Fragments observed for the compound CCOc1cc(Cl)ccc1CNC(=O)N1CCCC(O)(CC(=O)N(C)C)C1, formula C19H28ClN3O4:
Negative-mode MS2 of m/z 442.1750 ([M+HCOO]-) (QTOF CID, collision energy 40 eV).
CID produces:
126.9952:12[C6H4ClO-] 141.0696:9 152.9996:2 180.9936:41[C8H4ClNO2-] 182.0013:47[C8H5ClNO2-] 210.0330:92[C10H9ClNO2-] 220.0644:2 281.0695:19[C13H14ClN2O3-] 309.0998:100[C15H18ClN2O3-]
